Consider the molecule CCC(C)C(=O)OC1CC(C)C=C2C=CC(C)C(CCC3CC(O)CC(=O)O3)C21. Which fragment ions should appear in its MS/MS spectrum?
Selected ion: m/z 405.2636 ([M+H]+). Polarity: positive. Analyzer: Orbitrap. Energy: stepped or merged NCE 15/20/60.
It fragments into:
79.054   18
81.070   16
105.070   21
131.085   27
143.085   62
145.101   25
157.101   20
159.117   19
169.101   23
171.117   14
173.133   47
199.148   100
201.164   23
225.164   51
239.179   15
243.174   54
249.164   18
267.174   31
285.185   59
303.196   16
